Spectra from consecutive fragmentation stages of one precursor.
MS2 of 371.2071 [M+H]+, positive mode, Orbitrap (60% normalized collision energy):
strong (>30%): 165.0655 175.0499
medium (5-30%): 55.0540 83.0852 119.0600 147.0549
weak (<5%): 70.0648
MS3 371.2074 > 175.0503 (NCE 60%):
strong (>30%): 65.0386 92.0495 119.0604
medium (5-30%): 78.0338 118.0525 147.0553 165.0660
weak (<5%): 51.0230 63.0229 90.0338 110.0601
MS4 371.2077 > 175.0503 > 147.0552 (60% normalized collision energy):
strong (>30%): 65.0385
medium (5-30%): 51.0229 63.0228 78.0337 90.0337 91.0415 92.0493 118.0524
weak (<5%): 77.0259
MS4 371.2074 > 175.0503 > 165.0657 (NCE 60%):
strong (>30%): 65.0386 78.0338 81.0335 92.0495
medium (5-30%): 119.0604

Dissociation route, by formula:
C20H27N4O3+ -(C11H20N2O)-> C9H7N2O2+ -(CO)-> C8H7N2O+
formula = C20H26N4O3
smiles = c1c(C(=O)NC2CCN(C(=O)C3CCCCC3)C2)ccc2[nH]c(=O)n(C)c12
